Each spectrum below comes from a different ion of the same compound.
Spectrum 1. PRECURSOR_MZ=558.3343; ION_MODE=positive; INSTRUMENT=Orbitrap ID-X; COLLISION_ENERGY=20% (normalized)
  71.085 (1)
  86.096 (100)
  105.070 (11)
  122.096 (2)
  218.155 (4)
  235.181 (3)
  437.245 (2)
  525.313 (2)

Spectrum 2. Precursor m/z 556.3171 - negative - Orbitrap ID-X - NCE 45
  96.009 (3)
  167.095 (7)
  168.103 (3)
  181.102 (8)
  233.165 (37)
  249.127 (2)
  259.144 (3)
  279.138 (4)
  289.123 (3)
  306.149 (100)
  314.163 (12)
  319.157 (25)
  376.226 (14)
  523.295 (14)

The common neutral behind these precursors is 557.3270 from 558.3343 as [M+H]+; 557.3244 from 556.3171 as [M-H]-.
What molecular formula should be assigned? C34H43N3O4
What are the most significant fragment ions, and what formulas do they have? from the [M-H]- precursor, 523.295 C34H39N2O3-, 376.226 C25H30NO2-, 314.163 C18H22N2O3-, 306.149 C20H20NO2-, 233.165 C14H21N2O-
Chemical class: Organic acids and derivatives > Carboxylic acids and derivatives > Amino acids, peptides, and analogues
What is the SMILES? Cc1cc(CCCC(CC(=O)NO)C(=O)NC(C(=O)NC(C)c2ccccc2)C(C)(C)C)ccc1-c1ccccc1
